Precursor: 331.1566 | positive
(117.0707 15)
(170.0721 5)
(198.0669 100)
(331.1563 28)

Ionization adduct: [M+H]+. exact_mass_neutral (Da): 330.1481. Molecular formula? C20H18N4O. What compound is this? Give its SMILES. O=C(NCC1Cc2ccccc21)c1cccc(Nc2cnccn2)c1. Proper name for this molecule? N-({bicyclo[4.2.0]octa-1,3,5-trien-7-yl}methyl)-3-[(pyrazin-2-yl)amino]benzamide. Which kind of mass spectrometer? Bruker timsTOF Pro 2. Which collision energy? 20 eV.
